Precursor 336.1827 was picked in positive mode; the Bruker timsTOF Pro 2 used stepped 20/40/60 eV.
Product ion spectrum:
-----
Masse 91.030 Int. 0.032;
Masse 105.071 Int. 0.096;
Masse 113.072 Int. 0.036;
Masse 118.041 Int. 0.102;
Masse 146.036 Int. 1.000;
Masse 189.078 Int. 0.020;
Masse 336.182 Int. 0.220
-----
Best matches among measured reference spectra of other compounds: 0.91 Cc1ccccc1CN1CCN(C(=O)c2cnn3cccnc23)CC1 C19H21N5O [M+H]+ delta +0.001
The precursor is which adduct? [M+H]+
Candidate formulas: C16H22FN5O2 (-1.0 ppm), C19H21N5O (+2.4 ppm), C13H23F2N5O3 (-4.4 ppm), C14H27FN3O3P (-5.9 ppm), C16H27F2NO2S (+7.1 ppm); 26 CHNOPSFCl formulas within 10 ppm
Best-fit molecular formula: C19H21N5O
In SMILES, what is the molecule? Cc1cccc(CN2CCN(C(=O)c3cnn4cccnc34)CC2)c1
Library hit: 1-[(3-methylphenyl)methyl]-4-{pyrazolo[1,5-a]pyrimidine-3-carbonyl}piperazine
